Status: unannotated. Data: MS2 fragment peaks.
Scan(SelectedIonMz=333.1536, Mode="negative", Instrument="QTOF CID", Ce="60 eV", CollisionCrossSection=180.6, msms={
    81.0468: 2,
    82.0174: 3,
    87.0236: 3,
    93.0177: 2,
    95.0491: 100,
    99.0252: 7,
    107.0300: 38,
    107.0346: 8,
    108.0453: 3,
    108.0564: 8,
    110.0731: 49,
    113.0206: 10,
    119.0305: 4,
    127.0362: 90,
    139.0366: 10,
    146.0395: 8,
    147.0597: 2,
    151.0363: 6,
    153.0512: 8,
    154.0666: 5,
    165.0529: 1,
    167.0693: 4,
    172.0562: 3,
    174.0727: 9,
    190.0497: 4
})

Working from [M-H]-: M = 333.1536 + 1.0073 = 334.1609 Da.
Mass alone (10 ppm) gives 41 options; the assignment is C17H20F2N4O, error +1.1 ppm, RDBE 9.
Observed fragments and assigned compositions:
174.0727 C11H9FN-, loss of C6H10FN3O
153.0512 C9H7F2-, loss of C8H12N4O
139.0366 C8H5F2-, loss of C9H14N4O
127.0362 C7H5F2-, loss of C10H14N4O
113.0206 C6H3F2-, loss of C11H16N4O
108.0564 C5H6N3-, loss of C12H13F2NO
107.0346 C4H3N4-, loss of C13H16F2O
107.0300 C7H4F-, loss of C10H15FN4O
95.0491 C6H7O-, loss of C11H12F2N4
Structural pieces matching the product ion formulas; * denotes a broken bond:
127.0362 *C(*)c1ccc(F)c(F)c1
113.0206 *c1ccc(F)c(F)c1
108.0564 *Nc1nn(C)cc1C
Solution: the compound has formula C17H20F2N4O and SMILES n1(C)cc(C)c(NC(=O)N2CCCC(c3ccc(F)c(F)c3)C2)n1.
